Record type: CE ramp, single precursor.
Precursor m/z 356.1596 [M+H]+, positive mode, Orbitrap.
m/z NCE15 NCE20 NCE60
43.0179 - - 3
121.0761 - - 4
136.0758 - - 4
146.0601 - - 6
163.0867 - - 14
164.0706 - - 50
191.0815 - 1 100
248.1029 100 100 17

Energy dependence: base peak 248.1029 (C12H14N3O3+) at low CE -> 191.0815 (C10H11N2O2+) at high CE.
{"fragments": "248.1029 C12H14N3O3+, 191.0815 C10H11N2O2+, 163.0867 C9H11N2O+", "formula": "C19H21N3O4", "smiles": "COc1ccc(C2=C(C(C)=O)C(C)Nc3c2c(=O)n(C)c(=O)n3C)cc1"}
